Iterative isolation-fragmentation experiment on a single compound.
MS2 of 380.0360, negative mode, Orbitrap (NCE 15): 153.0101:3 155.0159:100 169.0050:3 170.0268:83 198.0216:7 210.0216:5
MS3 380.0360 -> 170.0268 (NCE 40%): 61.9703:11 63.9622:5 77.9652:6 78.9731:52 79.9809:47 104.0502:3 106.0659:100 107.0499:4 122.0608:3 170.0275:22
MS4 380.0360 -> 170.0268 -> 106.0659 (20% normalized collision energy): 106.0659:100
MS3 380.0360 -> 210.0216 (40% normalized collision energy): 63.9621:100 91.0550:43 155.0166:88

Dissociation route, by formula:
C17H15ClNO5S- -(C10H7ClO3)-> C7H8NO2S-
C17H15ClNO5S- -(C8H7ClO2)-> C9H8NO3S-
1. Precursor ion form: [M-H]-
2. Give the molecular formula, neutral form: C17H16ClNO5S
3. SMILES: Cc1ccc(S(=O)(=O)NCC(=O)OCC(=O)c2ccccc2Cl)cc1
